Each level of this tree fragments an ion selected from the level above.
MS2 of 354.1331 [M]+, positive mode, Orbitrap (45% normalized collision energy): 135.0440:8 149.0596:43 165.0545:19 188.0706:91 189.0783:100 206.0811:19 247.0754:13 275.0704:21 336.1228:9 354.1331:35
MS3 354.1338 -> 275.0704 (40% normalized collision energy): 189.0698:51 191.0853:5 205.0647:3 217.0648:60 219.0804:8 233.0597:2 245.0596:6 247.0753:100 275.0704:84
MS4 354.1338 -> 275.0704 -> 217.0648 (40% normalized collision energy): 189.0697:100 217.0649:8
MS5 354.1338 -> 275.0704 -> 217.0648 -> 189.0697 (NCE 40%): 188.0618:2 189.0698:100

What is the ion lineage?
C20H20NO5+ -(C2H9NO2)-> C18H11O3+ -(C2H2O2)-> C16H9O+ -(CO)-> C15H9+
formula	C20H20NO5+
smiles	C1Oc2cc3c(cc2O1)C1(O)Cc2ccc4c(c2C[N+]1(C)CC3)OCO4
name	Hydroprotopine
